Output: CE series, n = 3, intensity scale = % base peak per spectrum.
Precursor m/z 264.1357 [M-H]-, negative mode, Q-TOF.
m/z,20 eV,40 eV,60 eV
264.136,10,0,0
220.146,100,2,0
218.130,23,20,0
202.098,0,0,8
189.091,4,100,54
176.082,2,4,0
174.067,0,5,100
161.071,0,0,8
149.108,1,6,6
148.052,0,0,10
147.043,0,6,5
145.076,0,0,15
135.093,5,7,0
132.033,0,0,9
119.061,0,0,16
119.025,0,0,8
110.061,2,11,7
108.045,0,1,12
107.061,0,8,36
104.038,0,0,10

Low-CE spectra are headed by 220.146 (C12H18N3O-); high-CE spectra are headed by 174.067 (C9H8N3O-).
- Annotate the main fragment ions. 220.146 C12H18N3O-, 218.130 C12H16N3O-, 174.067 C9H8N3O-, 145.076 C9H9N2-, 119.061 C7H7N2-
- Formula: C13H19N3O3
- Top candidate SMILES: CCN(CC(=O)O)C(=O)c1cnc(C)nc1C(C)C
